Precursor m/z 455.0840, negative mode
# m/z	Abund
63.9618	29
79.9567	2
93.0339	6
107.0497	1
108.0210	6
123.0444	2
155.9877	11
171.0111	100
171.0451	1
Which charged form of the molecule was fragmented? [M-H]-
Neutral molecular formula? C23H21ClN2O4S
Total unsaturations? 14
Best-matching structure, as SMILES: COc1ccc(S(=O)(=O)N2CCCc3cc(NC(=O)c4ccccc4Cl)ccc32)cc1
Instrument: Orbitrap ID-X
Which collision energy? NCE 60
